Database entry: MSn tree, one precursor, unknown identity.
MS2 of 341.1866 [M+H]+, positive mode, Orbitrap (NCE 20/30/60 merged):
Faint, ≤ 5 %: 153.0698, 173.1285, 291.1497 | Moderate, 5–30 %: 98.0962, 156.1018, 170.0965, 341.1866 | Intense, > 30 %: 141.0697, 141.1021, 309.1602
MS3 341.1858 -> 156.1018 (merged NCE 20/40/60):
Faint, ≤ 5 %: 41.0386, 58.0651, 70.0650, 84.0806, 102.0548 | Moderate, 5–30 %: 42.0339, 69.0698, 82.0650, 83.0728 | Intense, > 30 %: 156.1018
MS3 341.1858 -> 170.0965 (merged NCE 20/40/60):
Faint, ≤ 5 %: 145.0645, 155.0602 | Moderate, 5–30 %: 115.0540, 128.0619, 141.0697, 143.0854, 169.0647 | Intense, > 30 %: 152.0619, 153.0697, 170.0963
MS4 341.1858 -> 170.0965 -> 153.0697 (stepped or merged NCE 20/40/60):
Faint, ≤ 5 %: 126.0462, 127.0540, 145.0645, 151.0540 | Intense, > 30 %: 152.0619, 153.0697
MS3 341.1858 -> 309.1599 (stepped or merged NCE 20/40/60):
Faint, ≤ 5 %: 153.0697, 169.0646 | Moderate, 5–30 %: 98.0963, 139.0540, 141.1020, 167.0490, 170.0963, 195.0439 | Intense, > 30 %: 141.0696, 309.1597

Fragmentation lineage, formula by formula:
C20H25N2O3+ -(C12H11NO)-> C8H14NO2+
C20H25N2O3+ -(C8H13NO3)-> C12H12N+ -(H3N)-> C12H9+
C20H25N2O3+ -(CH4O)-> C19H21N2O2+
Question: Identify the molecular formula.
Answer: C20H24N2O3
Question: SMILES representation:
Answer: COC(=O)N1CCC(CNC(=O)Cc2cccc3ccccc23)CC1
